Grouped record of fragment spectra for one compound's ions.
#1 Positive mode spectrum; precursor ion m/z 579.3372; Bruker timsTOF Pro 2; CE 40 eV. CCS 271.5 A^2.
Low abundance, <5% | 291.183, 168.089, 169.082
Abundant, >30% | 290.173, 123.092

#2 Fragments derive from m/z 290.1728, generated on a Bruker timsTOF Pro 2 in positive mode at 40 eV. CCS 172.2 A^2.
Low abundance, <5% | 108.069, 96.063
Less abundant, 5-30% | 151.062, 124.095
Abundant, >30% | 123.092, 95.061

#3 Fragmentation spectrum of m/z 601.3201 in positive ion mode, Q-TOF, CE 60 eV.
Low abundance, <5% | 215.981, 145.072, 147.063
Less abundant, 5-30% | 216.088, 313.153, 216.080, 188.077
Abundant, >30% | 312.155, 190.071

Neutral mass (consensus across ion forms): 289.1650 from 579.3372 as [2M+H]+; 289.1655 from 290.1728 as [M+H]+; 289.1654 from 601.3201 as [2M+Na]+
FORMULA	C13H19N7O
FRAGMENTS	from the [2M+Na]+ precursor, 312.155 C13H19N7NaO+, 216.088 C10H10N5O+, 190.071 C6H9N5NaO+, 188.077 C8H11N3NaO+
SMILES	CCn1ccnc1C(C)NC(=O)c1nc2n(n1)CCCN2
NAME	N-[1-(1-ethyl-1H-imidazol-2-yl)ethyl]-4H,5H,6H,7H-[1,2,4]triazolo[1,5-a]pyrimidine-2-carboxamide
